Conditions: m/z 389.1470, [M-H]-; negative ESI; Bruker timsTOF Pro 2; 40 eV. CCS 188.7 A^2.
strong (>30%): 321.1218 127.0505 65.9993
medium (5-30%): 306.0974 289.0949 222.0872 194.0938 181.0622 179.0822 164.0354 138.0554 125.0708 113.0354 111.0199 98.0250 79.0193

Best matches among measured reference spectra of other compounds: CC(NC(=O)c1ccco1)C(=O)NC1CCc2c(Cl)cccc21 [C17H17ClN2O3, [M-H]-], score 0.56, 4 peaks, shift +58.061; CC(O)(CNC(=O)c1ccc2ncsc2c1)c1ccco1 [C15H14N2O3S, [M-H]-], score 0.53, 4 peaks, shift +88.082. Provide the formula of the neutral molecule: C18H22N4O6. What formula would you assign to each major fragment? 321.1218 C14H17N4O5-; 289.0949 C13H13N4O4-; 194.0938 C9H12N3O2-; 181.0622 C8H9N2O3-; 164.0354 C8H6NO3-; 113.0354 C4H5N2O2-; 98.0250 C4H4NO2-; 65.9993 C3NO-. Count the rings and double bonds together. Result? 10. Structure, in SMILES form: COc1cc(C(=O)N2CCCC2CNC(=O)C(C)NC(=O)c2ccco2)on1.
